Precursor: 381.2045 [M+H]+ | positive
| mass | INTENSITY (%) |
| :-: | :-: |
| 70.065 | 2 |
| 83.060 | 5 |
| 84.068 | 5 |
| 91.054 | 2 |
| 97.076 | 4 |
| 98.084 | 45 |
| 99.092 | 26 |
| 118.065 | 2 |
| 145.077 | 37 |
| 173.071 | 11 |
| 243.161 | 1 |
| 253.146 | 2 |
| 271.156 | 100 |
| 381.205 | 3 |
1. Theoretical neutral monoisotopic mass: 380.1961
2. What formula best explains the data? C20H24N6O2
3. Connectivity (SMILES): CN1CCN(C(=O)Cc2nn(C)c3ccccc23)CC1c1nc(C2CC2)no1
4. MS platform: Bruker timsTOF Pro 2
5. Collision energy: 20/40/60 eV combined
6. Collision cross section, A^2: 187.8
